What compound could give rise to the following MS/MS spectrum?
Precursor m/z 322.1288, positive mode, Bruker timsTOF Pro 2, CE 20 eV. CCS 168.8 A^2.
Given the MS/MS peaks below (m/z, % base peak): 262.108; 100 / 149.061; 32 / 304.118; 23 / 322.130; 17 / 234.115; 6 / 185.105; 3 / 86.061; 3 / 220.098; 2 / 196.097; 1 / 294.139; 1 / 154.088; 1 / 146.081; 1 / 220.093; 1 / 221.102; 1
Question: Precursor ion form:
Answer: [M+H]+
Question: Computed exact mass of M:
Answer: 321.1212
Question: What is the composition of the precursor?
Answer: C16H20NO6+
Question: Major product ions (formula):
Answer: 304.118 C16H18NO5+; 262.108 C14H16NO4+; 149.061 C9H9O2+
Question: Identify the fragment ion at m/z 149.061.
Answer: C9H9O2+
Question: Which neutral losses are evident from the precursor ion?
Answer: H2O (water) to 304.118; C2H4O2 (acetic acid) to 262.108
Question: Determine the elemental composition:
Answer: C16H19NO6
Question: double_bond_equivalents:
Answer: 8
Question: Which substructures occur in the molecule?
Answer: carboxylic acid, amide, benzene ring, morpholine
Question: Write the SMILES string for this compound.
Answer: CC1Oc2ccccc2OC1C(=O)N1CCOCC1CC(=O)O
